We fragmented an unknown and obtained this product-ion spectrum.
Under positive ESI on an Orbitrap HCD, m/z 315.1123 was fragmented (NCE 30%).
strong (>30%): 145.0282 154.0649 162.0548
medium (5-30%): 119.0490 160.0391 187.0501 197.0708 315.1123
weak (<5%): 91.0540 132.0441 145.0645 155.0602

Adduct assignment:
[M+H]+
Determine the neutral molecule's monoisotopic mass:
314.1055
Proposed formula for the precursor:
C20H15N2O2+
Give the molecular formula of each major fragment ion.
197.0708 C12H9N2O+, 187.0501 C10H7N2O2+, 162.0548 C9H8NO2+, 160.0391 C9H6NO2+, 154.0649 C11H8N+, 145.0282 C9H5O2+, 119.0490 C8H7O+
Peak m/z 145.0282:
C9H5O2+
The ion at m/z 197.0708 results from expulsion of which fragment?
C8H6O
Diagnostic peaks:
91.0540 = benzyl/tropylium
State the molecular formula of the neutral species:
C20H14N2O2
How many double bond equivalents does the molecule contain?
15
Predicted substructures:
amide, benzene ring, furan
Best-matching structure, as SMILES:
N(N=Cc1cccc2ccccc12)C(=O)c1cc2ccccc2o1
